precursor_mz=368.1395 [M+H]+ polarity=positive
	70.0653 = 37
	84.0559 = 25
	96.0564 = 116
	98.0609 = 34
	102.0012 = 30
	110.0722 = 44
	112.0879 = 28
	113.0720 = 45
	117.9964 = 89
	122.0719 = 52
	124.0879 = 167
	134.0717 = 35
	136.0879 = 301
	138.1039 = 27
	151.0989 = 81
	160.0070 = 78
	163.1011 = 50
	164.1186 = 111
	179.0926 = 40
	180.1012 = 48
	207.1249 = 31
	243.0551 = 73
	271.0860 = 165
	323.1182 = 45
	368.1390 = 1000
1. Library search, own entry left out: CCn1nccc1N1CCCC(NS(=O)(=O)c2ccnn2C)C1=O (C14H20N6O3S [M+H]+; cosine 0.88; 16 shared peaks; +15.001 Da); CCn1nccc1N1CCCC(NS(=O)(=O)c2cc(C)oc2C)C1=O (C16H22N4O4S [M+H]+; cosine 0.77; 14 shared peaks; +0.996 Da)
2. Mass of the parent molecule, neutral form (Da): 367.1314
3. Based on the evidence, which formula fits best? C15H21N5O4S
4. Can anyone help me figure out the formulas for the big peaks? 271.0860 C10H15N4O3S+; 164.1186 C9H14N3+; 136.0879 C7H10N3+; 124.0879 C6H10N3+; 96.0564 C4H6N3+
5. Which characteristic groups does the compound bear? lactam; sulfonamide; pyrazole
6. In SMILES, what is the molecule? n1oc(C)c(S(=O)(=O)NC2CCCN(c3ccnn3CC)C2=O)c1C
7. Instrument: Bruker timsTOF Pro 2
8. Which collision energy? 20/40/60 eV combined
9. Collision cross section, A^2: 182.4
